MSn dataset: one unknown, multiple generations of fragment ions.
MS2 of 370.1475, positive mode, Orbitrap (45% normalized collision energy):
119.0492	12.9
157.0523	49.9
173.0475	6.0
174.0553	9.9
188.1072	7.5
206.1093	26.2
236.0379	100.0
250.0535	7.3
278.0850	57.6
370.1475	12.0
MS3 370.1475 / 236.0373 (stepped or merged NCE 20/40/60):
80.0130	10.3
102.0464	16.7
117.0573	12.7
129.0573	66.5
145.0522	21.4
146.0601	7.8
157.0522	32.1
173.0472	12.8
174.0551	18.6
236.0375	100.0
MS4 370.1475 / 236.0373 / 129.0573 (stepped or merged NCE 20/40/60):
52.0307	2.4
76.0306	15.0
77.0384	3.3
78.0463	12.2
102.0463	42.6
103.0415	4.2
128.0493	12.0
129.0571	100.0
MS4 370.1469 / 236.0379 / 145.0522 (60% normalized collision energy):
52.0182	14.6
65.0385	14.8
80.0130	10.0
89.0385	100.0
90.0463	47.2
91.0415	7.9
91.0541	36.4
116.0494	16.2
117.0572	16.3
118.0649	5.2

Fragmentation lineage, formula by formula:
C21H24NO3S+, minus C10H14 gives C11H10NO3S+
ADDUCT: [M+H]+
FORMULA: C21H23NO3S
CLASS: Phenylpropanoids and polyketides > Stilbenes
SMILES: CCCN1CC(c2ccc(S(C)(=O)=O)cc2)=C(c2ccc(C)cc2)C1=O
NAME: Imrecoxib
